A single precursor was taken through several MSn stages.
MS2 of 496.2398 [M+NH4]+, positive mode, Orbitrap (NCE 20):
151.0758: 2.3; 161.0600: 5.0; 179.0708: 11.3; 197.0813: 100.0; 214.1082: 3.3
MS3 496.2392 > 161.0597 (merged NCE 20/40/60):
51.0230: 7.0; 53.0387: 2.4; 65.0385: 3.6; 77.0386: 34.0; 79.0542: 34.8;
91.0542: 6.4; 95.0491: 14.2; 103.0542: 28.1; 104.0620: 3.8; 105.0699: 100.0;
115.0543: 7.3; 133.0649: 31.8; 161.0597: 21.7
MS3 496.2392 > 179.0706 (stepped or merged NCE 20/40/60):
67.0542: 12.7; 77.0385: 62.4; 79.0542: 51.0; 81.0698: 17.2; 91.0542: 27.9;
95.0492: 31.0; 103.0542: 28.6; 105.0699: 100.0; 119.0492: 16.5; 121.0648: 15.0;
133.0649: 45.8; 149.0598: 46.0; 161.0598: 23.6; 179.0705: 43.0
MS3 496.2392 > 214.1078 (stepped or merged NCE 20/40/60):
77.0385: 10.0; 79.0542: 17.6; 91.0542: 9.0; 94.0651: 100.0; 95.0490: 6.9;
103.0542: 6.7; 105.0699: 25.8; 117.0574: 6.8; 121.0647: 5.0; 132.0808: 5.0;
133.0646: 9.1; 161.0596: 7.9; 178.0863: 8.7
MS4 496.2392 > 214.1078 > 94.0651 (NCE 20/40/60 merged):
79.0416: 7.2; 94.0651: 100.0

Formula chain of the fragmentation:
C21H38NO12+ -(C11H29NO10)-> C10H9O2+
C21H38NO12+ -(C11H27NO9)-> C10H11O3+
What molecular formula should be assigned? C21H34O12. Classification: Prenol lipids / Terpene glycosides. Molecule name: Kanokoside B. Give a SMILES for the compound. CC(C)CC(=O)OC1OC=C(COC2OC(CO)C(O)C(O)C2O)C2CC(O)C(O)(CO)C12.
